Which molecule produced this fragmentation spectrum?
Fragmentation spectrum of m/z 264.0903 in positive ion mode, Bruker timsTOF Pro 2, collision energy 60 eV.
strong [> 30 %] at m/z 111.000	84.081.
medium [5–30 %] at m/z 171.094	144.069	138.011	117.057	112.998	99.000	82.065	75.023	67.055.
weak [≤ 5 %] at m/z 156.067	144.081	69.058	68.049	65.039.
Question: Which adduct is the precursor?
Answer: [M+H]+
Question: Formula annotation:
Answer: C13H14ClN3O
Question: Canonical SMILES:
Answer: Clc1ccc(-c2noc(C3CCCNC3)n2)cc1
